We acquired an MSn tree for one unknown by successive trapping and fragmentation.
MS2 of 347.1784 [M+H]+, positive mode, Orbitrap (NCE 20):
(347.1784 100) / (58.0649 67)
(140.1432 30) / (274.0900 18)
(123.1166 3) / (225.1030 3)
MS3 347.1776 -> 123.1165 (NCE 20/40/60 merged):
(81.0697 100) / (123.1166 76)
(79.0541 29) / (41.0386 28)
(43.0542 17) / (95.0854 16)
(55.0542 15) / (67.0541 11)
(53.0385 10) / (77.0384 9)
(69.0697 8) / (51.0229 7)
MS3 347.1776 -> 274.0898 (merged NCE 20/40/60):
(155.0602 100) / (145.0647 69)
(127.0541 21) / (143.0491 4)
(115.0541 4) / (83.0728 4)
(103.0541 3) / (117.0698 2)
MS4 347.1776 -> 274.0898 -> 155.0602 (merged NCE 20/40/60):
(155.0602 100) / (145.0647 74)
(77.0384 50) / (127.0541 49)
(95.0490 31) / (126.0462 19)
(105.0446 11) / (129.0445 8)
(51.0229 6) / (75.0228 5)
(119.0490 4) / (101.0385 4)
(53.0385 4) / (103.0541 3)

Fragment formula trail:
C19H27N2O2S+ -(C10H12N2O2S)-> C9H15+
C19H27N2O2S+ -(C4H11N)-> C15H16NO2S+
Question: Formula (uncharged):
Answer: C19H26N2O2S
Question: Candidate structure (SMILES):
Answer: CC1(C)CC(NS(=O)(=O)c2cccc3ccccc23)CC(C)(C)N1
Question: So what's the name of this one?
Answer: N-(2,2,6,6-tetramethylpiperidin-4-yl)naphthalene-1-sulfonamide
